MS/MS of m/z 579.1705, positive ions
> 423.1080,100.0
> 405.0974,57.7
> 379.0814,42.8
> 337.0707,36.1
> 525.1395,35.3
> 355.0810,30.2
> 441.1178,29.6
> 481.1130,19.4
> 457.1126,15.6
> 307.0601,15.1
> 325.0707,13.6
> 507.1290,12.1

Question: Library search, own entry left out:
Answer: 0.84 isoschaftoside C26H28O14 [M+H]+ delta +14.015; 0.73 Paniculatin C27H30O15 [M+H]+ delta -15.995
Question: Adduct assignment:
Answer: [M+H]+
Question: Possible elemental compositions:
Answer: C27H30O14 (-0.6 ppm), C18H27ClF4N8O7 (+0.8 ppm), C14H32Cl2F3N10O5P (+1.4 ppm), C19H34F4O13S (-4.2 ppm); 405 CHNOPSFCl formulas within 5 ppm
Question: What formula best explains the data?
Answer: C27H30O14
Question: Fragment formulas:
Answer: 525.1395 C27H25O11+, 423.1080 C23H19O8+, 405.0974 C23H17O7+, 379.0814 C21H15O7+, 337.0707 C19H13O6+
Question: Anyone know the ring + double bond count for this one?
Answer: 13
Question: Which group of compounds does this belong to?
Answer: Phenylpropanoids and polyketides / Flavonoids
Question: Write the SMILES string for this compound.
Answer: CC1OC(c2c(O)c(C3OC(CO)C(O)C(O)C3O)c3oc(-c4ccc(O)cc4)cc(=O)c3c2O)C(O)C(O)C1O
Question: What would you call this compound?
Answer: Isoviolanthin
Question: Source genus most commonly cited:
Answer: Angiopteris
Question: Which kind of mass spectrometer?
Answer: Orbitrap ID-X
Question: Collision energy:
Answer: 30% (normalized)
